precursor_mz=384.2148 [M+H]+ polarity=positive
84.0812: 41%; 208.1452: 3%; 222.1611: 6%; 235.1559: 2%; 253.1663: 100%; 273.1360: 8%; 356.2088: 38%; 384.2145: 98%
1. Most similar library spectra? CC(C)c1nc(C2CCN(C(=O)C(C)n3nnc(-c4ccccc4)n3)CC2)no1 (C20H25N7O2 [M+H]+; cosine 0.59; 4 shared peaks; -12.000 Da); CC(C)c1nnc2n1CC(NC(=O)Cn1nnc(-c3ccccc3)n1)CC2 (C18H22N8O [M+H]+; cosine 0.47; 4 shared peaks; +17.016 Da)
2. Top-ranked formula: C19H25N7O2
3. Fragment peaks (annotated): 222.1611 C12H20N3O+, 208.1452 C11H18N3O+, 84.0812 C5H10N+
4. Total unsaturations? 11
5. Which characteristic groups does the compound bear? amide, tertiary amine, benzene ring, piperazine, pyrrolidine
6. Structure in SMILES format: c1cccc(-c2nnn(CC(=O)N3CCN(C(=O)C4CCCN4C)CC3)n2)c1
7. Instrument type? Bruker timsTOF Pro 2
8. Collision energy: 20 eV
9. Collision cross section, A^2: 187.3
